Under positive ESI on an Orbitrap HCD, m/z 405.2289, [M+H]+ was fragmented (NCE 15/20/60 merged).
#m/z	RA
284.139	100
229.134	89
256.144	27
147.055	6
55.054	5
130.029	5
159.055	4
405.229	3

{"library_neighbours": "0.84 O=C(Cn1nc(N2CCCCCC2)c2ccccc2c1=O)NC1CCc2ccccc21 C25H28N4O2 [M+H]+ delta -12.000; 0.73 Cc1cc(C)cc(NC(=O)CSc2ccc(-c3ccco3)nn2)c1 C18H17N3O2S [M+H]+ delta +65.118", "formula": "C24H28N4O2", "groups": "amide, benzene ring", "smiles": "Cc1ccc(NC(=O)Cn2nc(N3CCCCCC3)c3ccccc3c2=O)c(C)c1", "name": "2-[4-(AZEPAN-1-YL)-1-OXO-1,2-DIHYDROPHTHALAZIN-2-YL]-N-(2,4-DIMETHYLPHENYL)ACETAMIDE"}
